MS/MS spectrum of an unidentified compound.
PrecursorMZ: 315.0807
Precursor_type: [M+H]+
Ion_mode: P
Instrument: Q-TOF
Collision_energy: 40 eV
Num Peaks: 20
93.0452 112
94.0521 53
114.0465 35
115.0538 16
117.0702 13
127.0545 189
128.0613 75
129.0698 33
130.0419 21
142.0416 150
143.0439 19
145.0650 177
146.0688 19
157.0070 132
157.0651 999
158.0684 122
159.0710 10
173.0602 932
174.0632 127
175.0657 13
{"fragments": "157.0651 C11H9O+, 157.0070 C5H5N2O2S+, 145.0650 C10H9O+, 142.0416 C10H6O+, 129.0698 C10H9+, 127.0545 C10H7+, 114.0465 C9H6+, 93.0452 C5H5N2+", "formula": "C16H14N2O3S", "rdbe": "11", "groups": "methoxy, sulfonamide, benzene ring, pyridine", "smiles": "COc1ccc(S(=O)(=O)Nc2ccncc2)c2ccccc12"}
